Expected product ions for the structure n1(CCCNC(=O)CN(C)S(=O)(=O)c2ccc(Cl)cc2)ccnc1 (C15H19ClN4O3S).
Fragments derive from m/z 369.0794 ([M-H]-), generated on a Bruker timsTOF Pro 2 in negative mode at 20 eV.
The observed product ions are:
**above 30% of base peak** 174.963 [C6H4ClO2S-], 305.118, 369.080 [C15H18ClN4O3S-]
**5-30%** 111.001 [C6H4Cl-], 234.080
**below 5%** 67.031 [C3H3N2-], 180.021, 203.988 [C7H7ClNO2S-]
